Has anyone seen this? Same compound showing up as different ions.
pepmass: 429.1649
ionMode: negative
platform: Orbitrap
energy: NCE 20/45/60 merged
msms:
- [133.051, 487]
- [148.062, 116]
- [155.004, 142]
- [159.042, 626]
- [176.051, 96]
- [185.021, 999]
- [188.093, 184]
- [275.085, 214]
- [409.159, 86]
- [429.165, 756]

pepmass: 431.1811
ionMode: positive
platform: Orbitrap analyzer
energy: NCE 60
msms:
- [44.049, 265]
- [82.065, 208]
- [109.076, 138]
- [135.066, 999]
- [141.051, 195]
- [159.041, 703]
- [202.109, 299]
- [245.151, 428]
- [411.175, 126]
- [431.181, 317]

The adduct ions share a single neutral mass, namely 430.1722 from 429.1649 as [M-H]-; 430.1738 from 431.1811 as [M+H]+.
State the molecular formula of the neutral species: C21H21F3N6O
Top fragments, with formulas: from the [M-H]- precursor, 409.159 C21H19F2N6O-, 188.093 C9H10N5-, 148.062 C6H6N5-, 133.051 C6H5N4-
Which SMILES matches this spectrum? c12ccc(N3CC4CN(C(=O)Cc5cccc(C(F)(F)F)c5)CC4C3)nn1c(C)nn2
